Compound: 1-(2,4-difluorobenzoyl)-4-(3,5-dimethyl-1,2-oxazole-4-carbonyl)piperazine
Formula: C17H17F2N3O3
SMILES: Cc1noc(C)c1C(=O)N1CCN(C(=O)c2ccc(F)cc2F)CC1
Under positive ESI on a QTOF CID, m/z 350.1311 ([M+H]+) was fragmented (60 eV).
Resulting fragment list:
* mass=82.029;height=0.31
* mass=113.020;height=0.71
* mass=124.040;height=0.03
* mass=141.015;height=1.00
